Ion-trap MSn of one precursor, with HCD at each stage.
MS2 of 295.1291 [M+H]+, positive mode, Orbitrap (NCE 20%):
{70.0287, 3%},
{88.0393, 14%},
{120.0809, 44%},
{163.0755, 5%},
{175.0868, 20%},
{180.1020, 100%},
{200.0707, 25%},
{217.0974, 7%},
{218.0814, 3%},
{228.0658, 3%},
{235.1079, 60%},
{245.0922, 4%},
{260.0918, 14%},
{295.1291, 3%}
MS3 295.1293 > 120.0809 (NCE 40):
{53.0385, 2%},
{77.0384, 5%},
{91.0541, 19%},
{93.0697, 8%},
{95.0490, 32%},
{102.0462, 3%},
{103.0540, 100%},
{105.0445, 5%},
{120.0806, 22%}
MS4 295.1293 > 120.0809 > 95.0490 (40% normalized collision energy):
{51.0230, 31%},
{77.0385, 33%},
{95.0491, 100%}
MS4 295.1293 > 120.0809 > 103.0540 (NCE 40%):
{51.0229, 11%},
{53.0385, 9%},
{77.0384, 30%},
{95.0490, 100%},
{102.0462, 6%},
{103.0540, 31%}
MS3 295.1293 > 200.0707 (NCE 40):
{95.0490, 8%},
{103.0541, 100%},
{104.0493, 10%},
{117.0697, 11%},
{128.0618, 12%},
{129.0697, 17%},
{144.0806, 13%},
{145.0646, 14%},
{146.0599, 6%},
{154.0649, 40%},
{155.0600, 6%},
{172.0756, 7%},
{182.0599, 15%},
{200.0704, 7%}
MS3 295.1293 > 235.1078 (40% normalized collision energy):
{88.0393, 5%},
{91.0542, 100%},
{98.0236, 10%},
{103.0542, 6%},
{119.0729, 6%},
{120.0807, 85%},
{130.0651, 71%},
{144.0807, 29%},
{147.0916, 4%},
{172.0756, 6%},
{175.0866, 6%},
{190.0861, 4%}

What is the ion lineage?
C14H19N2O5+ -(C6H9NO5)-> C8H10N+ -(H3N)-> C8H7+
C14H19N2O5+ -(C2H9NO3)-> C12H10NO2+
C14H19N2O5+ -(C2H4O2)-> C12H15N2O3+
1. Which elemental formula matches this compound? C14H18N2O5
2. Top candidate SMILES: COC(=O)C(Cc1ccccc1)NC(=O)C(N)CC(=O)O
3. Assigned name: aspartame
